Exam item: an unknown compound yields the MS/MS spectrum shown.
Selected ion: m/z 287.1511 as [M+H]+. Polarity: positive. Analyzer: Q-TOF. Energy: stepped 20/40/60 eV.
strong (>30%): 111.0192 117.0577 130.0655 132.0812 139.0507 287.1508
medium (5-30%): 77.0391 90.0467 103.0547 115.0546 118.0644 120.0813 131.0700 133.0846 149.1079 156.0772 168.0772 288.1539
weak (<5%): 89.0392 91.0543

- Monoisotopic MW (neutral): 286.1430
- Which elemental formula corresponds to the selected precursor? C15H19N4O2+
- What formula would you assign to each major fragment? 149.1079 C9H13N2+, 139.0507 C6H7N2O2+, 132.0812 C9H10N+, 130.0655 C9H8N+, 120.0813 C8H10N+, 117.0577 C8H7N+, 115.0546 C9H7+, 111.0192 C4H3N2O2+
- m/z 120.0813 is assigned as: C8H10N+
- Assign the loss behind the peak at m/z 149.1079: C6H6N2O2
- Provide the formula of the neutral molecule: C15H18N4O2
- Degree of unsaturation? 9
- Substructures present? amide; pyridine; pyrazole
- Compound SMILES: CCOc1cc(C(=O)NCC2CC2c2cccnc2)n[nH]1
- Any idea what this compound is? 5-ethoxy-N-{[(1R,2R)-2-(pyridin-3-yl)cyclopropyl]methyl}-1H-pyrazole-3-carboxamide
